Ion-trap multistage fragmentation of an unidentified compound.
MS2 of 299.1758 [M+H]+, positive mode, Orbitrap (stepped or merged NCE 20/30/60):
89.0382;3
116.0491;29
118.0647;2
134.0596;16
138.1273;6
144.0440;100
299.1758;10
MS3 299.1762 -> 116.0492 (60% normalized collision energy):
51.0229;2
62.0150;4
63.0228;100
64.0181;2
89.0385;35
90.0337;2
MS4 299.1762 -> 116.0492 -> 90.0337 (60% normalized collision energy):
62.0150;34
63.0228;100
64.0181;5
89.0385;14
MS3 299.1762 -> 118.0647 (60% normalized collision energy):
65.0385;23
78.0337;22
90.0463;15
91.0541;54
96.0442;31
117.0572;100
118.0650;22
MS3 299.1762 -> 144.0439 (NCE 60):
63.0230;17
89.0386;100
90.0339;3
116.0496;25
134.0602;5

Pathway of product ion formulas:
C18H23N2O2+ -(C10H17NO2)-> C8H6N+ -(C2H2)-> C6H4N+
C18H23N2O2+ -(C10H15NO2)-> C8H8N+
C18H23N2O2+ -(C9H17NO)-> C9H6NO+
Give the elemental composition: C18H22N2O2
What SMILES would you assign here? O=C(NCC1CCOC2(CCC2)C1)c1cc2ccccn2c1
